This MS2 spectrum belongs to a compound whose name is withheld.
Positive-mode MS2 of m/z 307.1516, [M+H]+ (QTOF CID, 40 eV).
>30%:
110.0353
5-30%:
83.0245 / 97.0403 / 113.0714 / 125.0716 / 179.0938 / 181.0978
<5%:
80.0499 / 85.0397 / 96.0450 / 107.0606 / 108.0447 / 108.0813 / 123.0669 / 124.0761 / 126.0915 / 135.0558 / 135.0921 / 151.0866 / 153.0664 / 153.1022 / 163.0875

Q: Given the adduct [M+H]+, what is the neutral mass? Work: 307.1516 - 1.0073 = 306.1443 Da.
Within 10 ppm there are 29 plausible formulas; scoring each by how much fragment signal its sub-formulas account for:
C13H18N6O3 +0.9 ppm, 100%
C10H19FN6O4 -2.8 ppm, 98%
C8H19ClN10O +3.7 ppm, 98%
C11H17F3N6O +8.9 ppm, 100%
Coverage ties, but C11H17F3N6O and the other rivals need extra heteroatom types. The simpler C13H18N6O3 is right (+0.9 ppm; RDBE 8).
Fragments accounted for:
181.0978 C9H13N2O2+, loss of C4H6N4O
179.0938 C8H11N4O+, loss of C5H8N2O2
135.0558 C7H7N2O+, loss of C6H12N4O2
125.0716 C6H9N2O+, loss of C7H10N4O2
113.0714 C5H9N2O+, loss of C8H10N4O2
110.0353 C4H4N3O+, loss of C9H15N3O2
107.0606 C6H7N2+, loss of C7H12N4O3
97.0403 C4H5N2O+, loss of C9H14N4O2
83.0245 C3H3N2O+, loss of C10H16N4O2
Fragments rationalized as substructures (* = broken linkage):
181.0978 *C1COCC1Oc1cnn(CC)c1
135.0558 *CC(*)Oc1cnn(CC)c1
125.0716 *C(*)Oc1cnn(CC)c1
113.0714 *Oc1cnn(CC)c1
So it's n1(CC)cc(OC2COCC2NC(=O)c2cnn(C)n2)cn1, which fits C13H18N6O3.
Note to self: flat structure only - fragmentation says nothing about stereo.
